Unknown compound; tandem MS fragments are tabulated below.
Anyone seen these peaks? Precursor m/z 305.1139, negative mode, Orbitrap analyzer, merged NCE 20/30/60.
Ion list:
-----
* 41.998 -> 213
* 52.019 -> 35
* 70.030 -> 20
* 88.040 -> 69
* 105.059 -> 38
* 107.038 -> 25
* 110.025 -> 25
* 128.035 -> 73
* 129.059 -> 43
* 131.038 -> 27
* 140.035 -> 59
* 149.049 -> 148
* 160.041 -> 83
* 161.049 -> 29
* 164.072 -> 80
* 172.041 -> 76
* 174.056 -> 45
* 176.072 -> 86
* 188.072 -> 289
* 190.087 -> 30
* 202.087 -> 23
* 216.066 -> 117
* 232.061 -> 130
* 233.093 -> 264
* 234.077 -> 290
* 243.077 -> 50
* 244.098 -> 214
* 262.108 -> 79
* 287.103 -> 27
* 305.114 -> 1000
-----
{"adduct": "[M-H]-", "neutral_mass": "306.1216", "precursor_ion": "C15H17N2O5-", "fragments": "244.098 C14H14NO3-, 233.093 C12H13N2O3-, 188.072 C11H10NO2-, 149.049 C8H7NO2-, 41.998 CNO-", "formula": "C15H18N2O5", "rdbe": "8", "smiles": "COC(=O)c1ccc2c(c1)CCC(NC(=O)C(C)O)C(=O)N2"}
